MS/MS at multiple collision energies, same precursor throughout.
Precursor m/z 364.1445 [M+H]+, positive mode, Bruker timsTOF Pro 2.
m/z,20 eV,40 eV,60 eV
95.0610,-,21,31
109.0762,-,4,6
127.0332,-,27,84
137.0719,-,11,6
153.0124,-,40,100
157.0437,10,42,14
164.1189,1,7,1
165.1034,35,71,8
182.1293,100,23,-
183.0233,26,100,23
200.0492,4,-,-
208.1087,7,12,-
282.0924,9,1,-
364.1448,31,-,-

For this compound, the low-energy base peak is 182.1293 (C9H16N3O+) and the high-energy base peak is 153.0124 (C6H5N2OS+).
What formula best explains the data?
C16H21N5O3S
SMILES:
Cn1cc(C2OCCCC2NC(=O)Nc2nc3c(s2)COCC3)cn1
